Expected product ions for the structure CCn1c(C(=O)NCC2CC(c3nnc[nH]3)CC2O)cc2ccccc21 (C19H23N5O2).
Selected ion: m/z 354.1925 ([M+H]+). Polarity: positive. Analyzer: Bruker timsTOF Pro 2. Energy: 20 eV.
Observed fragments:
136.0872 (4), 146.0969 (22), 148.0873 (13), 165.1138 (5), 172.0761 (100), 293.1767 (3), 319.1562 (3), 336.1817 (36), 354.1928 (13)
CCS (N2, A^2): 189.8
